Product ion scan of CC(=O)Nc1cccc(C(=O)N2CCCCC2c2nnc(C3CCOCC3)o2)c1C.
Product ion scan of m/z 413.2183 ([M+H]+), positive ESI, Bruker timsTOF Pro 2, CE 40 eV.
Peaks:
Product m/z|abundance|annotation
106.066|0.051|C7H8N+
134.061|0.246|C8H8NO+
148.076|0.094|C9H10NO+
176.071|1.000|C10H10NO2+
